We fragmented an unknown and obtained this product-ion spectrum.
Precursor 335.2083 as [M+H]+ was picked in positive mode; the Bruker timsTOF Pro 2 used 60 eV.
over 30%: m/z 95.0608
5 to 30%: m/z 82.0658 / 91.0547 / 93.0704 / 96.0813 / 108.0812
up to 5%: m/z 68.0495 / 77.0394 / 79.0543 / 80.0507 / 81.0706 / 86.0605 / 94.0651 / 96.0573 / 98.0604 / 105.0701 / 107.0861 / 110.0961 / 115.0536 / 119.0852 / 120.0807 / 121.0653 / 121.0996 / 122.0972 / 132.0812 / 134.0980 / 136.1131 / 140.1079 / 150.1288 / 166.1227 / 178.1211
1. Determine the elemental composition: C17H26N4O3
2. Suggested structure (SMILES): Cc1cnn(CC(=O)N2CCC(CC3OCCC3C(N)=O)CC2)c1
